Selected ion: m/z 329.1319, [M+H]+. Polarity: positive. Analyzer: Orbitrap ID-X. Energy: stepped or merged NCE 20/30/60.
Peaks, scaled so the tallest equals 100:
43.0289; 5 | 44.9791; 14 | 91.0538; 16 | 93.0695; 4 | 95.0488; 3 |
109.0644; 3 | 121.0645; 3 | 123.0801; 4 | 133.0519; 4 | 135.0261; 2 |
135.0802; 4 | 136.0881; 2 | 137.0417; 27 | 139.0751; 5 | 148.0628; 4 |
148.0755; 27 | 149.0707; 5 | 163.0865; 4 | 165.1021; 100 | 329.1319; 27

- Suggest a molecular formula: C18H20N2O2S
- Library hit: N'-(3-methoxy-4-methylbenzylidene)-2-[(2-methylphenyl)sulfanyl]acetohydrazide
- Can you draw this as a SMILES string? COc1cc(C=NNC(=O)CSc2ccccc2C)ccc1C
